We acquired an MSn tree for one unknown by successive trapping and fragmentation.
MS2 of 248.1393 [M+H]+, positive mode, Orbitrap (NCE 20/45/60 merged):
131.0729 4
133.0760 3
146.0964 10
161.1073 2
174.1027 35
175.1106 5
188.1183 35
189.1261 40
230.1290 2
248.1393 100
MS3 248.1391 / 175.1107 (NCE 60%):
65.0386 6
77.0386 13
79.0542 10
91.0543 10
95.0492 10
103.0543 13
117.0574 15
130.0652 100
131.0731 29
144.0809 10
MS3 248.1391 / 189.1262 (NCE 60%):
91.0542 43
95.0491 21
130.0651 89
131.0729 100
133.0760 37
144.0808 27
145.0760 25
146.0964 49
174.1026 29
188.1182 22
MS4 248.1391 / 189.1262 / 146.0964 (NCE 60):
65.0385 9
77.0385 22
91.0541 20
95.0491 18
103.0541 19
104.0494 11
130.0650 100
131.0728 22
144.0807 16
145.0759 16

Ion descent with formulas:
C13H18N3O2+, minus C2H3O2 gives C11H15N3+, minus CH3N2 gives C10H12N+
What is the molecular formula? C13H17N3O2. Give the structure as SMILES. Cc1nn(C)c2nc(C)c(CCC(=O)O)c(C)c12.
